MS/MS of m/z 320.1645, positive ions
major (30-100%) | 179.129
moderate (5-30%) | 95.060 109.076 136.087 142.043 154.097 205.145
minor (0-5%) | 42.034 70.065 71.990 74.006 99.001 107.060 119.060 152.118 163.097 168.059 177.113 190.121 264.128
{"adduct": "[M+H]+", "formula": "C14H21N7S", "fragments": "205.145 C11H17N4+; 179.129 C9H15N4+; 168.059 C7H10N3S+; 142.043 C5H8N3S+; 136.087 C7H10N3+; 107.060 C6H7N2+; 99.001 C3H3N2S+; 95.060 C5H7N2+", "smiles": "Cc1cc(N(C)C)nc(N2CCN(c3nnc(C)s3)CC2)n1", "name": "N,N,6-Trimethyl-2-[4-(5-methyl-1,3,4-thiadiazol-2-yl)piperazin-1-yl]pyrimidin-4-amine", "instrument": "Orbitrap ID-X", "collision_energy": "NCE 60%"}
